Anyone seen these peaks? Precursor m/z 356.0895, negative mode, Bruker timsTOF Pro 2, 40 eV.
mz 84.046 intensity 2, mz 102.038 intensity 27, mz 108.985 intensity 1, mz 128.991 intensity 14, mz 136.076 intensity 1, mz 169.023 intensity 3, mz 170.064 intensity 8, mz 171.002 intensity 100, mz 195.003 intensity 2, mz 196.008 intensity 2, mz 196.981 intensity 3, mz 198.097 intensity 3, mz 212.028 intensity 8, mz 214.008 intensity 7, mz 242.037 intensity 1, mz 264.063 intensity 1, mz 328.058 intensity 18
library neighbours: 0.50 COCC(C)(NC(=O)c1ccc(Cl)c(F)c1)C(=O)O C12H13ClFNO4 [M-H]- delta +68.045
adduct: [M-H]-
formula: C17H21ClFNO2S
neutral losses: C2H4 (ethylene) to 328.058
smiles: CCSC1(CNC(=O)C2CCOC2c2ccc(Cl)c(F)c2)CC1
